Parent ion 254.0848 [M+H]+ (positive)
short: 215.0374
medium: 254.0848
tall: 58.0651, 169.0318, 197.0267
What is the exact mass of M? 253.0773. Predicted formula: C12H15NO3S. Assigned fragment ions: 197.0267 C9H9O3S+, 169.0318 C8H9O2S+, 58.0651 C3H8N+. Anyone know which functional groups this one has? amide, sulfone, benzene ring. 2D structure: CS(=O)(=O)c1ccccc1CC(=O)NC1CC1. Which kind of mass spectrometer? Orbitrap ID-X. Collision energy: 15% (normalized).
